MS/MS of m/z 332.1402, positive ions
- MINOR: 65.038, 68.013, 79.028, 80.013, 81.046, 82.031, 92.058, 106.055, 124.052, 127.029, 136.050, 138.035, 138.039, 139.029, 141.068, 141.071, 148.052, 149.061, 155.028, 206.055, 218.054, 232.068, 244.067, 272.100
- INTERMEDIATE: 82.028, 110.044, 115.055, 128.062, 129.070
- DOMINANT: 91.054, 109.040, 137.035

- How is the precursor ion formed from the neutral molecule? [M+H]+
- What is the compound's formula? C17H18FN3O3
- Which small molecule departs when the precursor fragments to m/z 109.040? C12H14FNO2
- Suggested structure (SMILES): Cn1ncc(C(=O)O)c1C(=O)N1CC(F)C(Cc2ccccc2)C1
- Which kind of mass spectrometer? Bruker timsTOF Pro 2
- CE: 60 eV
- CCS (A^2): 176.7
